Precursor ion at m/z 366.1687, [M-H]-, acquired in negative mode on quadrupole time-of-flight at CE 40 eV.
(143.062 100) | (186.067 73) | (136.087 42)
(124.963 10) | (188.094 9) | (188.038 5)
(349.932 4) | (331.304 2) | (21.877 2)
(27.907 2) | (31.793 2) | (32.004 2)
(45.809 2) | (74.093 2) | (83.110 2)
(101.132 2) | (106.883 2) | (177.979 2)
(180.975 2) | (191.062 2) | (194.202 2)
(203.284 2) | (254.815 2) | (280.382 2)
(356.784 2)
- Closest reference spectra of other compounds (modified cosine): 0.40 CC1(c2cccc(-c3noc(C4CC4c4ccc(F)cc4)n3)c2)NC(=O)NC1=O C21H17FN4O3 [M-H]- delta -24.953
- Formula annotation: C18H21N7O2
- Fragment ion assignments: 186.067 C10H8N3O-, 143.062 C9H7N2-, 136.087 C7H10N3-
- Which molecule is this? N3-[2-methyl-1-(5-methyl-4H-1,2,4-triazol-3-yl)propyl]-1-phenyl-1H-pyrazole-3,5-dicarboxamide
- Structure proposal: Cc1nnc(C(NC(=O)c2cc(C(N)=O)n(-c3ccccc3)n2)C(C)C)[nH]1
